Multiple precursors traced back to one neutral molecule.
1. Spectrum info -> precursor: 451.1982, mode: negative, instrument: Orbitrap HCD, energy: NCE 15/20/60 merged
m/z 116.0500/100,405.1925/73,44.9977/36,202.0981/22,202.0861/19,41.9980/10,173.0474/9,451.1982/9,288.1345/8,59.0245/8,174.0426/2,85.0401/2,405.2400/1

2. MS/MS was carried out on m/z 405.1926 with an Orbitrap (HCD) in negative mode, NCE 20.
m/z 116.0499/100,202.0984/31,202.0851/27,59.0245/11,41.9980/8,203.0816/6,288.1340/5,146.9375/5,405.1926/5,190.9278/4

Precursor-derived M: 406.2000 from 451.1982 as [M+HCOO]-, 406.1999 from 405.1926 as [M-H]-.
Question: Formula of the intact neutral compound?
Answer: C23H26N4O3
Question: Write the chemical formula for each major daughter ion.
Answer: from the [M-H]- precursor, 203.0816 C11H11N2O2-, 202.0984 C11H12N3O-, 116.0499 C8H6N-, 59.0245 CH3N2O-, 41.9980 CNO-
Question: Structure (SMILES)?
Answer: CCOc1ccc(N2CC(NC(=O)NCCn3ccc4ccccc43)CC2=O)cc1
